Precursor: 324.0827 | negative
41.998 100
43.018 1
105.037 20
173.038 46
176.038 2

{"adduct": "[M-H]-", "neutral_mass": "325.0896", "candidate_formulas": "C14H16FN3O3S (+1.0 ppm), C10H15N9S2 (+2.4 ppm), C12H21FNO4PS (-4.1 ppm), C8H17FN7O2PS (+4.2 ppm), C11H14F3N3O5 (+4.4 ppm); 34 CHNOPSFCl formulas within 5 ppm", "formula": "C14H16FN3O3S", "precursor_ion": "C14H15FN3O3S-", "fragments": "41.998 CNO-", "smiles": "c1cc(C(=O)NCc2nnc(SCCOCC)o2)ccc1F", "instrument": "Orbitrap ID-X", "collision_energy": "NCE 20"}
